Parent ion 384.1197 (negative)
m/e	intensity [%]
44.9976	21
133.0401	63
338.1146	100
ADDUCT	[M+HCOO]-
NEUTRAL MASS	339.1219
CANDIDATE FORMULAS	C18H17N3O4 (-1.2 ppm), C13H18ClN7O2 (+1.3 ppm), C11H19F6N3S (+3.3 ppm), C13H20F3N3O2S (-3.9 ppm); 31 CHNOPSFCl formulas within 5 ppm
FORMULA	C18H17N3O4
FRAGMENTS	338.1146 C18H16N3O4-, 133.0401 C7H5N2O-, 44.9976 CHO2-
SMILES	COC(=O)c1ccc(C(=O)NCCn2cc(-c3ccco3)cn2)cc1
INSTRUMENT	Orbitrap ID-X
COLLISION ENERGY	NCE 20%
